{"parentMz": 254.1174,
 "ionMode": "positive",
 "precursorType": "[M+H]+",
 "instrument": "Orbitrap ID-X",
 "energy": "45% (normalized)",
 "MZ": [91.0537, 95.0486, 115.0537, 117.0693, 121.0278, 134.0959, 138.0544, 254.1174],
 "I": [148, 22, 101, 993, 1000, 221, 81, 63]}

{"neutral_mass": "253.1103", "fragments": "134.0959 C9H12N+, 121.0278 C7H5O2+, 117.0693 C9H9+", "diagnostic_ions": "91.0537 = benzyl/tropylium", "formula": "C16H15NO2", "smiles": "Oc1ccccc1C1=NC(Cc2ccccc2)CO1"}
